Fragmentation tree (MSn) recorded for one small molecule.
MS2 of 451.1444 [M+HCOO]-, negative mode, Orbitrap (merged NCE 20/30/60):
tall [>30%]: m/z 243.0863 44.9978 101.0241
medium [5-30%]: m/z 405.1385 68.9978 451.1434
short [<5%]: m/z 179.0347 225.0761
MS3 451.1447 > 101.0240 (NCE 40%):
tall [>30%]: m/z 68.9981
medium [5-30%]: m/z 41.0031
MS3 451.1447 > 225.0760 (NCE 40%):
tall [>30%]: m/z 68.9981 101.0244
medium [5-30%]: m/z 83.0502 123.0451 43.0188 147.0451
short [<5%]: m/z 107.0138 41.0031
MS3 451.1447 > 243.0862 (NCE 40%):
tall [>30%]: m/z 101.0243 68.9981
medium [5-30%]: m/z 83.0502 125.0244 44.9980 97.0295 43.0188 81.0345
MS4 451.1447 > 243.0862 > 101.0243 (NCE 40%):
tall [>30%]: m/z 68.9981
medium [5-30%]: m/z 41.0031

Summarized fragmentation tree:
C18H27O13- -(C14H22O10)-> C4H5O3-
C18H27O13- -(C7H14O8)-> C11H13O5-
C18H27O13- -(C7H12O7)-> C11H15O6- -(C7H10O3)-> C4H5O3-
Q: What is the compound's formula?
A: C17H26O11
Q: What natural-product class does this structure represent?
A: Terpenoids / Monoterpenoids
Q: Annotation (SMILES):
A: OC1C(OC2OC=C(C(=O)OC)C3C(O)CC(C)(O)C23)OC(CO)C(O)C1O
Q: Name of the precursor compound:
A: Shanzhiside methyl ester
Q: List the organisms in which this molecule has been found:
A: Barleria lupulina, Lamium amplexicaule, Phlomoides rotata, Phlomoides tuberosa and 34 more
